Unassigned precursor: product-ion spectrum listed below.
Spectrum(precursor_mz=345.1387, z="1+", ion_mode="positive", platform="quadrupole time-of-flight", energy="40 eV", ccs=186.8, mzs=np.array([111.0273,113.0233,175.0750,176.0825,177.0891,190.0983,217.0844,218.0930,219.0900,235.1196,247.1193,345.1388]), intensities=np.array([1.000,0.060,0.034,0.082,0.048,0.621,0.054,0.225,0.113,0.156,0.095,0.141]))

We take [M+H]+, so the intact neutral weighs 345.1387 - 1.0073 = 344.1314 Da.
74 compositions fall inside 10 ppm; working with C17H20N4O2S (+2.1 ppm; RDBE 10).
Proposed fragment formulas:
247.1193 C12H15N4O2+, loss of C5H6S
235.1196 C11H15N4O2+, loss of C6H6S
218.0930 C11H12N3O2+, loss of C6H9NS
217.0844 C11H11N3O2+, loss of C6H10NS
190.0983 C10H12N3O+, loss of C7H9NOS
176.0825 C9H10N3O+, loss of C8H11NOS
111.0273 C6H7S+, loss of C11H14N4O2
Bond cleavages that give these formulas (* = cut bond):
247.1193 *CNC(=O)Cc1c(C)nc2c(c1C)c(=O)[nH]n2C
235.1196 *NC(=O)Cc1c(C)nc2c(c1C)c(=O)[nH]n2C
218.0930 *C(=O)Cc1c(C)nc2c(c1C)c(=O)[nH]n2C
217.0844 *C(=O)Cc1c(C)nc2c(c1C)c(=O)[nH]n2C
The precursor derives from N-[(3-methylthiophen-2-yl)methyl]-2-{1,4,6-trimethyl-3-oxo-1H,2H,3H-pyrazolo[3,4-b]pyridin-5-yl}acetamide (C17H20N4O2S), SMILES Cc1ccsc1CNC(=O)Cc1c(C)nc2c(c1C)c(=O)[nH]n2C.
